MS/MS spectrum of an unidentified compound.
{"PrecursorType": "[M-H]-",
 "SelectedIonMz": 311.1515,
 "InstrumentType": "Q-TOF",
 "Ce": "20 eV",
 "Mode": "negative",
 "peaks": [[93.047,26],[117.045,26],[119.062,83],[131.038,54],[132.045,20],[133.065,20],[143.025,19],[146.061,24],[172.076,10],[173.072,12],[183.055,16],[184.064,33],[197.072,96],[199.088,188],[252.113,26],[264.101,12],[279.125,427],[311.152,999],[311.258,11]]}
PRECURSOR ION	C17H19N4O2-
FORMULA	C17H20N4O2
GROUPS	methoxy; tertiary amine; nitrile; benzene ring; pyrrolidine; imidazole
SMILES	COc1cc(CN2CC(OC)CC2c2ncc[nH]2)ccc1C#N
